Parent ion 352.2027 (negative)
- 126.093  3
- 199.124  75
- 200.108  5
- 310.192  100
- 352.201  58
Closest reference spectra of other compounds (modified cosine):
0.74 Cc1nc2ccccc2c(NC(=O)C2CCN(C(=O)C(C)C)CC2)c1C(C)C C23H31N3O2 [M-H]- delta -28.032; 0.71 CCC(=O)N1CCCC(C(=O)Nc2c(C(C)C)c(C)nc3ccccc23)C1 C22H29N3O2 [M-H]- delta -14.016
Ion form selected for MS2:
[M-H]-
So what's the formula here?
C21H27N3O2
Fragmentation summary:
310.192 C19H24N3O-; 199.124 C13H15N2-; 126.093 C7H12NO-
What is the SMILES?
CC(=O)N1CCC(C(=O)Nc2c(C(C)C)c(C)nc3ccccc23)CC1
MS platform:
Bruker timsTOF Pro 2
CE:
40 eV
CCS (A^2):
202.6
